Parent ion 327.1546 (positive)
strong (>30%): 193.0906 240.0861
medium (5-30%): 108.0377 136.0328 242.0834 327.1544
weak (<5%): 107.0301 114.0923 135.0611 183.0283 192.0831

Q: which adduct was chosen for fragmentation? [M+H]+. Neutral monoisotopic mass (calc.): 326.1464. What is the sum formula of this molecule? C16H23FN2O2S. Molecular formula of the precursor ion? C16H24FN2O2S+. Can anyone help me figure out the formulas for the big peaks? 240.0861 C12H15FNOS+; 193.0906 C11H12FNO+; 183.0283 C9H8FOS+; 136.0328 C8H5FO+; 108.0377 C7H5F+. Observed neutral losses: C4H9NO (morpholine) to 240.0861. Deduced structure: CSCc1cc(C(=O)N(C)CCN2CCOCC2)ccc1F. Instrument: Bruker timsTOF Pro 2. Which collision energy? stepped 20/40/60 eV. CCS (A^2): 179.3.
